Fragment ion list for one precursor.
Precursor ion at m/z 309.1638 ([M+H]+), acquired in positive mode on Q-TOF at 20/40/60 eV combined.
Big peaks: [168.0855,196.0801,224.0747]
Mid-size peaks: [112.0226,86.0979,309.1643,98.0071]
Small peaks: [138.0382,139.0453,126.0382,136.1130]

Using [M+H]+, the arithmetic 309.1638 - 1.0073 gives 308.1565 Da for M.
Formula: C16H24N2O2S, +2.2 ppm, RDBE 6 (one of 27 candidates at 10 ppm).
Breaking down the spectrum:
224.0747 C11H14NO2S+, loss of piperidine (C5H11N)
196.0801 C10H14NOS+, loss of C6H11NO
168.0855 C9H14NS+, loss of C7H11NO2
112.0226 C5H6NS+, loss of C11H19NO2
98.0071 C4H4NS+, loss of C12H21NO2
86.0979 C5H12N+, loss of C11H13NO2S
Assign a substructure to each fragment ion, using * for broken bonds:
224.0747 *C(=O)Cn1c2c(sc1=O)CC(CC)CC2
196.0801 *Cn1c2c(sc1=O)CC(CC)CC2
86.0979 *N1CCCCC1
Solution: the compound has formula C16H24N2O2S and SMILES CCC1CCc2c(sc(=O)n2CC(=O)N2CCCCC2)C1.
